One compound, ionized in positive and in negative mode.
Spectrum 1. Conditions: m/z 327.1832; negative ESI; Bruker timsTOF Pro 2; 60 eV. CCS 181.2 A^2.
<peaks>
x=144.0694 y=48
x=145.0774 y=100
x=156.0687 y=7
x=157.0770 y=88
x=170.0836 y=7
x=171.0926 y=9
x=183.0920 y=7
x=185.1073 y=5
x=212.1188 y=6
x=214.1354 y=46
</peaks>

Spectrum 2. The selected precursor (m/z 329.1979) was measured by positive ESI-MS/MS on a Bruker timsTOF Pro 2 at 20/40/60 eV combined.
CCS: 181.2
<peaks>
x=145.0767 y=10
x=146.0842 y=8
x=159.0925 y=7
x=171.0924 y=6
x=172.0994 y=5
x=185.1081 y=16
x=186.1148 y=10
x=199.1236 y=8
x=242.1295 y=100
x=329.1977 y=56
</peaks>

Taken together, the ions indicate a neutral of 328.1905 from 327.1832 as [M-H]-; 328.1906 from 329.1979 as [M+H]+.
FORMULA: C18H24N4O2
FRAGMENTS: from the [M-H]- precursor, 214.1354 C13H16N3-; 171.0926 C11H11N2-; 157.0770 C10H9N2-; 145.0774 C9H9N2-; 144.0694 C9H8N2-
SMILES: Cc1ccc2[nH]c(C3CCCN(C(=O)N4CCOCC4)C3)nc2c1
